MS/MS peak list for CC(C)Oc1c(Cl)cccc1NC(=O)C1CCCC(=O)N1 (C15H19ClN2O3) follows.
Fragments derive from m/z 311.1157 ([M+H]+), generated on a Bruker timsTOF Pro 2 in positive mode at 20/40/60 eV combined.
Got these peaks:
big peaks (> 30 %): [98.060]
mid-size peaks (5–30 %): [70.065,269.069]
small peaks (≤ 5 %): [144.021]
CCS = 170.8
